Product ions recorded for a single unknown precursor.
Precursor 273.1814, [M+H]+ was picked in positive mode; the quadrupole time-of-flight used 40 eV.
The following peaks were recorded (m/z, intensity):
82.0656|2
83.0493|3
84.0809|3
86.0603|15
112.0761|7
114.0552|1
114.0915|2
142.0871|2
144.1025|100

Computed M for [M+H]+: 273.1814 - 1.0073 = 272.1741
Of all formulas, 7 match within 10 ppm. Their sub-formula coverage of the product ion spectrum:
C13H24N2O4 +1.9 ppm, 100%
C14H20N6 -3.0 ppm, 4%
C11H21FN6O -7.2 ppm, 24%
For C13H24N2O4, m/z 142.0871 corresponds to C7H12NO2+; C11H21FN6O offers no such fragment.
C13H24N2O4 is favoured by the fragmentation data (+1.9 ppm; RDBE 3).
Fragment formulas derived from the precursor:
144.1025 C7H14NO2+, loss of C6H11NO2
112.0761 C6H10NO+, loss of C7H15NO3
86.0603 C4H8NO+, loss of C9H17NO3
84.0809 C5H10N+, loss of C8H15NO4
Bond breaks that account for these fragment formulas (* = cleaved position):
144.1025 *CN1CC(OC)CC1CO
86.0603 *N1CCOCC1
In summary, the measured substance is COC1CC(CO)N(CCC(=O)N2CCOCC2)C1, of composition C13H24N2O4.
